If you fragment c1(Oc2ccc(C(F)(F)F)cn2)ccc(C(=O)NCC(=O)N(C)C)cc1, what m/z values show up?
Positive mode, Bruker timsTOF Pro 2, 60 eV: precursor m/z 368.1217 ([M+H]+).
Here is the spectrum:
238.0483 999 C12H7F3NO+
266.0428 163 C13H7F3NO2+
218.0422 127
146.0217 125 C6H3F3N+
141.0577 99 C10H7N+
190.0470 72
210.0531 62 C11H7F3N+
169.0527 49 C11H7NO+
209.0452 32 C11H6F3N+
126.0156 30 C6H2F2N+
168.0451 22
CCS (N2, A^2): 264.6
